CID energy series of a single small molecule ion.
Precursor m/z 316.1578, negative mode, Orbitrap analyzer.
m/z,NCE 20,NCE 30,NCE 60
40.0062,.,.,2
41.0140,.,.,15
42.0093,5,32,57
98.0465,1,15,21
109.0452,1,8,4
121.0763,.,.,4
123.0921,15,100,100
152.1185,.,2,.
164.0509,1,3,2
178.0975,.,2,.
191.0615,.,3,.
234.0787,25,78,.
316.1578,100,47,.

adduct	[M-H]-
fragments	98.0465 C2H4N5-
formula	C16H20FN5O
smiles	O=C(Cc1ccc(F)cc1)NCc1nnnn1C1CCCCC1
